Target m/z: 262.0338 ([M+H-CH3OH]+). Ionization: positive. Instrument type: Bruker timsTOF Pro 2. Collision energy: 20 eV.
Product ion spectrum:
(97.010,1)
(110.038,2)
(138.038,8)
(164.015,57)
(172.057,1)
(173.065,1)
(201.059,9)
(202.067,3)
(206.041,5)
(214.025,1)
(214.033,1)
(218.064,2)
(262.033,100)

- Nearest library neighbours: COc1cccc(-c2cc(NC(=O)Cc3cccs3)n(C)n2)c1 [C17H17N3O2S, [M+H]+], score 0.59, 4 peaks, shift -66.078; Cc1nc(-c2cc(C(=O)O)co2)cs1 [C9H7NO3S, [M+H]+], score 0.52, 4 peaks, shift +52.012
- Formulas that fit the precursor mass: C9H15F4NOS2 (-1.3 ppm), C14H12FNO3S (+1.9 ppm), C7H17Cl2N3O5 (-6.1 ppm), C7H12F4N3O3P (-8.5 ppm), C14H9F2NO4 (+9.5 ppm); 49 CHNOPSFCl formulas within 10 ppm
- Which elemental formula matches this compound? C14H12FNO3S
- Predicted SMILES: COC(=O)c1ccc(F)c(NC(=O)Cc2cccs2)c1
